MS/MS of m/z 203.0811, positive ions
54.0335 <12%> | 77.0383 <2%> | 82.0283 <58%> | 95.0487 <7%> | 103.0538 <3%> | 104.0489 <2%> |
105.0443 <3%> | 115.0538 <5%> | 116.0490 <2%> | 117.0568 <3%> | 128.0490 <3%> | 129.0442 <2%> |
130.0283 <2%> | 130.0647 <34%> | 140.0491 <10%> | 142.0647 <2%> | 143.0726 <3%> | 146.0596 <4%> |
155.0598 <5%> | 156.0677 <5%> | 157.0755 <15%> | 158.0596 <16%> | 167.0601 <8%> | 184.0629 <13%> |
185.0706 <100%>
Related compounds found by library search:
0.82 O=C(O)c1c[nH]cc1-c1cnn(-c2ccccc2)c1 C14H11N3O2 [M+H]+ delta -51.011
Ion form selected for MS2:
[M+H]+
Formulas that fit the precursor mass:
C11H10N2O2 (-2.0 ppm), C6H11ClN6 (+2.2 ppm), C6H10F4N2O (+4.4 ppm); 4 CHNOPSFCl formulas within 5 ppm
Best-fit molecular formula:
C11H10N2O2
Peak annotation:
185.0706 C11H9N2O+, 158.0596 C10H8NO+, 157.0755 C10H9N2+
Natural-product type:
Alkaloids; Anthranilic acid alkaloids
Substructures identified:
alcohol, benzene ring, pyrimidine
Proposed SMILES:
O=c1c2ccccc2nc2n1CCC2O
Compound:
Vasicinone
Literature-reported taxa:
Justicia adhatoda, Peganum harmala and others
MS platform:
Orbitrap ID-X
Which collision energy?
60% (normalized)
